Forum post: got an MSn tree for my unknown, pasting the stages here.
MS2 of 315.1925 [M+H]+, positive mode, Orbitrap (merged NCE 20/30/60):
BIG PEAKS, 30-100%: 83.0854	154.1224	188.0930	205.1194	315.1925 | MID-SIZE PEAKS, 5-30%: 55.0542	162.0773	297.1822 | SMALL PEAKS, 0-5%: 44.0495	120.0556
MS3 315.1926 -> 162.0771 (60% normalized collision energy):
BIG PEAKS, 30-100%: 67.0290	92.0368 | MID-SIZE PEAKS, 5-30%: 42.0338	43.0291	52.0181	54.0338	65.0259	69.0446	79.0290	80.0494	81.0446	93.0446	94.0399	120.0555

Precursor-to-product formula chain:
C16H23N6O+ -(C9H15NO)-> C7H8N5+
Formula: C16H22N6O
Smiles: C1CCCC(C(=O)NCCNc2ccc(-n3cccn3)nn2)C1
